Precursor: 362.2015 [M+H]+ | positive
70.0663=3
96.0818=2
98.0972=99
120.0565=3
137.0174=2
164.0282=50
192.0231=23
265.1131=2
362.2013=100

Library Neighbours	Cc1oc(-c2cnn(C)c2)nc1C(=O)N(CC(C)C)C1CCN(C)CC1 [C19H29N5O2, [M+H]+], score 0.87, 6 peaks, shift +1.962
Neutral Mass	361.1936
Formula	C18H27N5OS
Fragments	192.0231 C8H6N3OS+; 164.0282 C7H6N3S+; 98.0972 C6H12N+
Smiles	CC(C)CN(C(=O)c1cnc(-c2cnn(C)c2)s1)C1CCN(C)CC1
Name	2-(1-methyl-1H-pyrazol-4-yl)-N-(1-methylpiperidin-4-yl)-N-(2-methylpropyl)-1,3-thiazole-5-carboxamide
Instrument	Bruker timsTOF Pro 2
Collision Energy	20/40/60 eV combined
Ccs	194.3
